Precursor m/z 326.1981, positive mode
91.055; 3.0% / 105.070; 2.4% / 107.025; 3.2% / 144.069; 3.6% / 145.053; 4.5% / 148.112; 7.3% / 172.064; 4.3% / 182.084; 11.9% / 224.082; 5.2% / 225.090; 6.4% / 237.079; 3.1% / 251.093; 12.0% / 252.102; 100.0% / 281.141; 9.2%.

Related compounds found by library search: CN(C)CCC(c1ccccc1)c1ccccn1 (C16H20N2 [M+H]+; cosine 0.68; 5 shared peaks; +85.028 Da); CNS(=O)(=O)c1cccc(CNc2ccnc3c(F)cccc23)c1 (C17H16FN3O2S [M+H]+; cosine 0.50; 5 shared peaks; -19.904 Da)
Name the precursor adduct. [M+H]+
Possible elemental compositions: C18H23N5O (+1.7 ppm), C17H28ClN3O (-3.9 ppm), C13H23F4N5 (+5.7 ppm), C13H29FN3O3P (-6.9 ppm), C12H28ClN5O3 (+8.5 ppm); 21 CHNOPSFCl formulas within 10 ppm
Which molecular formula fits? C18H23N5O
Peak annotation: 281.141 C16H17N4O+; 252.102 C14H12N4O+; 251.093 C14H11N4O+
Mass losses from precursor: C2H7N (dimethylamine or ethylamine) to 281.141
Peaks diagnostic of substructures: 91.055 = benzyl/tropylium
Structure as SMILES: CCN(Cc1ccc(CN(C)C)cc1)c1ncnc2onc(C)c12
Which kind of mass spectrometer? Bruker timsTOF Pro 2
Energy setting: 40 eV
Collision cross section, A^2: 170.3
